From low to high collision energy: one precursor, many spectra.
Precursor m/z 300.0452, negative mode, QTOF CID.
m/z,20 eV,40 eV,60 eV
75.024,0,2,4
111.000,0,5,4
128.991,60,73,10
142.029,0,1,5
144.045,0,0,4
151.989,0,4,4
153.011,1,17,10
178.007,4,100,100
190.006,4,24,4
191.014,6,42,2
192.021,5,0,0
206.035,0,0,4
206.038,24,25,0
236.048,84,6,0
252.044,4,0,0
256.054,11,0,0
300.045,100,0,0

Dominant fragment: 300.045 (C13H12ClFNO4-) at low energy, 178.007 (C9H5ClNO-) at high energy.
Adduct	[M-H]-
Fragments	256.054 C12H12ClFNO2-; 236.048 C12H11ClNO2-; 206.038 C11H9ClNO-; 190.006 C10H5ClNO-; 178.007 C9H5ClNO-; 128.991 C6H3ClF-
Formula	C13H13ClFNO4
Smiles	O=C(NC1(C(=O)O)CCOCC1)c1cc(Cl)ccc1F
